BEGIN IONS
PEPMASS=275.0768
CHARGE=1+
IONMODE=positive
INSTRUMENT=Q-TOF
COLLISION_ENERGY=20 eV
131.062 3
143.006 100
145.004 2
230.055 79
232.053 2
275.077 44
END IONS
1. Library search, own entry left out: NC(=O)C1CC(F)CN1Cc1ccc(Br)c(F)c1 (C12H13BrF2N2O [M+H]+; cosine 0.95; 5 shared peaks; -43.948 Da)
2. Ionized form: [M+H]+
3. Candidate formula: C12H13ClF2N2O
4. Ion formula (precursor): C12H14ClF2N2O+
5. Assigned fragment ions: 230.055 C11H11ClF2N+
6. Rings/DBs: 6
7. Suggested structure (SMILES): NC(=O)C1CC(F)CN1Cc1ccc(Cl)c(F)c1
